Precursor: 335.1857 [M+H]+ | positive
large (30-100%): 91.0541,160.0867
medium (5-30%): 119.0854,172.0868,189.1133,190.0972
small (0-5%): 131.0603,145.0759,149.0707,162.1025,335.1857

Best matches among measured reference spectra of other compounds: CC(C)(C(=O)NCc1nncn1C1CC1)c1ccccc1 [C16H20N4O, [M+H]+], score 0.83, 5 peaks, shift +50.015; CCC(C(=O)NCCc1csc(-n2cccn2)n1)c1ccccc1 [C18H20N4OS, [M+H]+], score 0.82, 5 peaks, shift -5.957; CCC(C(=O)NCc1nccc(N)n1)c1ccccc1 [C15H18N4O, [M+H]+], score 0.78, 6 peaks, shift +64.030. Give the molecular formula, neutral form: C20H22N4O. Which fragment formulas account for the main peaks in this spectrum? 189.1133 C10H13N4+; 172.0868 C10H10N3+; 160.0867 C9H10N3+; 119.0854 C9H11+; 91.0541 C7H7+. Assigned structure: CCC(C(=O)N1CCc2c(cnc3cc(C)nn23)C1)c1ccccc1. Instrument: Orbitrap ID-X. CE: NCE 45.
